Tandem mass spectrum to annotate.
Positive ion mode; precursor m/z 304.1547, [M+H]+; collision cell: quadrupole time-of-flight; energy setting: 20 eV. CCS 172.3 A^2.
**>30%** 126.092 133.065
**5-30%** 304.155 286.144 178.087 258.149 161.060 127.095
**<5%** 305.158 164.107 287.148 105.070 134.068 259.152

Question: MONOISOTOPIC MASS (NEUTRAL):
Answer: 303.1471
Question: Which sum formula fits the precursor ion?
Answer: C17H22NO4+
Question: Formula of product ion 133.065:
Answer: C9H9O+
Question: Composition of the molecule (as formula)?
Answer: C17H21NO4
Question: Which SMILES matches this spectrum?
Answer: O=C(O)C1CCC(NC(=O)C2(Oc3ccccc3)CC2)CC1
